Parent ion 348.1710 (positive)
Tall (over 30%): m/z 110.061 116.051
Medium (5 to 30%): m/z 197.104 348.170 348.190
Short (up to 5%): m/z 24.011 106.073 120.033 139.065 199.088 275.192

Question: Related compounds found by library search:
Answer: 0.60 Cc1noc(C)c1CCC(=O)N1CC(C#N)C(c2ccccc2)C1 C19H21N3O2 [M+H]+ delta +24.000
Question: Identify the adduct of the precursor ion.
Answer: [M+H]+
Question: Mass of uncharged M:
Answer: 347.1634
Question: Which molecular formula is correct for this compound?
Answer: C21H21N3O2
Question: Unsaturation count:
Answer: 13
Question: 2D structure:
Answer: Cc1ccc(OC2CCN(C(=O)C3(c4ccc(C#N)cc4)CC3)C2)cn1
Question: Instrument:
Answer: Bruker timsTOF Pro 2
Question: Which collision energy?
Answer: 20/40/60 eV combined
Question: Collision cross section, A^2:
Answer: 197.7
